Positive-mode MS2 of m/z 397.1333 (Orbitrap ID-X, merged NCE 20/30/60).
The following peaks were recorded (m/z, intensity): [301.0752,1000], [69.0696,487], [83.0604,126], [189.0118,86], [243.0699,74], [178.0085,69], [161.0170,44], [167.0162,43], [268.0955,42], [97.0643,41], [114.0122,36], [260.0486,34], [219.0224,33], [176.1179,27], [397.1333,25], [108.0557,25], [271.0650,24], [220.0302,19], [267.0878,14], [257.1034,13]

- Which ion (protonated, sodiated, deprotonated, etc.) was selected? [M+H]+
- State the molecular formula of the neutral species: C20H20N4O3S
- What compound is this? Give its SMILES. n1c(-c2ccc3c(c2)OCO3)csc1-n1nc(C)cc1NC(=O)C1CCCC1
